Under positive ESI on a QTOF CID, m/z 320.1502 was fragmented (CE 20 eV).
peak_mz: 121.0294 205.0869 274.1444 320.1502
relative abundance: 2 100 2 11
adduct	[M+H]+
neutral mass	319.1420
formula	C17H21NO5
fragments	205.0869 C12H13O3+
rdbe	8
smiles	O=C(O)C1CCCN1C(=O)c1cccc(OCC2CCCO2)c1
name	1-{3-[(oxolan-2-yl)methoxy]benzoyl}pyrrolidine-2-carboxylic acid
